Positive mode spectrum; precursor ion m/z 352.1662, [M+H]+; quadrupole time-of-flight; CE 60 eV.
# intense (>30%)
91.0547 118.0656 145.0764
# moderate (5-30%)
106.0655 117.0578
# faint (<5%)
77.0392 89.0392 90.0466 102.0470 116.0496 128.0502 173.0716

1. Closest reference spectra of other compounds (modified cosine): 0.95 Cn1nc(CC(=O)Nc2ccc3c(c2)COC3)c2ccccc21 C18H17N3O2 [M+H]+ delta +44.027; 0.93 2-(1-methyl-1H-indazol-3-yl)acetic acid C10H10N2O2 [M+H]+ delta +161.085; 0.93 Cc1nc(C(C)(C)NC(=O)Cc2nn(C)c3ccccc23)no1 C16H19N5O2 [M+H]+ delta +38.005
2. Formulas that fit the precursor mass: C20H21N3O3 (+1.8 ppm), C14H26ClN3O5 (+8.0 ppm), C17H22F5NO (-9.2 ppm); 53 CHNOPSFCl formulas within 10 ppm
3. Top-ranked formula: C20H21N3O3
4. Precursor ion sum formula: C20H22N3O3+
5. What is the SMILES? c1ccc2c(c1)c(CC(=O)Nc1ccc(CC(C)C(=O)O)cc1)nn2C
